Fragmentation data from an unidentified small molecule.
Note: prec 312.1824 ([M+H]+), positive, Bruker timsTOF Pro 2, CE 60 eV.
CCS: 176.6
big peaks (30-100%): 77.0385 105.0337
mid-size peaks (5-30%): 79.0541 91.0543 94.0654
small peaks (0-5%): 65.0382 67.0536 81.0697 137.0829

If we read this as [M+H]+, the neutral should be 312.1824 - 1.0073 = 311.1751 Da.
20 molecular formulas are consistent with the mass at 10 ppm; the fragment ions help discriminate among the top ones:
C17H21N5O +1.6 ppm, 100%
C14H22FN5O2 -2.0 ppm, 100%
C15H26N3O2P -3.7 ppm, 100%
C16H26ClN3O -4.2 ppm, 100%
C16H25NO5 +5.9 ppm, 100%
On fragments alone C17H21N5O and C16H25NO5 are a draw. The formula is C17H21N5O (+1.6 ppm, RDBE 10).
Annotated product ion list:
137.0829 C6H9N4+, loss of C11H13NO
105.0337 C7H5O+, loss of C10H17N5; benzoyl
94.0654 C6H8N+, loss of C11H14N4O
79.0541 C6H7+, loss of C11H15N5O
77.0385 C6H5+, loss of C11H17N5O; phenyl
Result: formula C17H21N5O, SMILES O=C(NC1(c2nnn(CC3CC3)n2)CCCC1)c1ccccc1
